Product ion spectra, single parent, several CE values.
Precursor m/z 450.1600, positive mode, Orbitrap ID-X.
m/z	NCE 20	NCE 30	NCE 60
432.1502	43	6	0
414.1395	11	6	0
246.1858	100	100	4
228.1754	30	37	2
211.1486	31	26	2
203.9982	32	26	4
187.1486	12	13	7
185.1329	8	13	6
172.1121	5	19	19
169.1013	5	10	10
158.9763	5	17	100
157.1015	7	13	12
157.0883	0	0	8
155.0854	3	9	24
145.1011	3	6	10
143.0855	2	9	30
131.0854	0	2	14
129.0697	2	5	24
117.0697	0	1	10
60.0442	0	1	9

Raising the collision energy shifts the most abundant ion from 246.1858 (C16H24NO+) to 158.9763 (C7H5Cl2+).
- Adduct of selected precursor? [M+H]+
- Fragment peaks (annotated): 432.1502 C24H28Cl2NO2+, 414.1395 C24H26Cl2NO+, 246.1858 C16H24NO+, 228.1754 C16H22N+, 211.1486 C16H19+, 203.9982 C8H8Cl2NO+, 187.1486 C14H19+, 185.1329 C14H17+
- Anyone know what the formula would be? C24H29Cl2NO3
- Resolved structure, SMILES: CC1c2cccc(CCC(C)(C)O)c2CC(CO)N1C(=O)Cc1c(Cl)cccc1Cl
- Identity: Mevidalen
